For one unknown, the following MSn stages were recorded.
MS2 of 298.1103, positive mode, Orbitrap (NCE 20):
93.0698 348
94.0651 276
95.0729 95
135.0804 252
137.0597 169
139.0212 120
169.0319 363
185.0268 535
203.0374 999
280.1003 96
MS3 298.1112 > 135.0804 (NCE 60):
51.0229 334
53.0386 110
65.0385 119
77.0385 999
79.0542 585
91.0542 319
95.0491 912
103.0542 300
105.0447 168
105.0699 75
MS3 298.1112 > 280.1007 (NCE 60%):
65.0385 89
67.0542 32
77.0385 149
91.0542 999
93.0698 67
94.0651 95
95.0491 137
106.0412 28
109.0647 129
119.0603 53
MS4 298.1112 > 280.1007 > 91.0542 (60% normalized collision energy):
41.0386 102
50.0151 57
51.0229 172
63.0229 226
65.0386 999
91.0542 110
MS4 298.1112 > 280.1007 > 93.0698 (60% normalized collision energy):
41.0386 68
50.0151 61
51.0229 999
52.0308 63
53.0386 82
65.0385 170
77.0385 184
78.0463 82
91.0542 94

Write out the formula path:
C14H20NO4S+ -(H2O)-> C14H18NO3S+ -(C7H11NO3S)-> C7H7+
C14H20NO4S+ -(H2O)-> C14H18NO3S+ -(C7H9NO3S)-> C7H9+
Adduct	[M+H]+
Formula	C14H19NO4S
Smiles	COc1ccc(C)cc1S(=O)(=O)N1CC(O)(C2CC2)C1
Name	3-cyclopropyl-1-(2-methoxy-5-methylbenzenesulfonyl)azetidin-3-ol
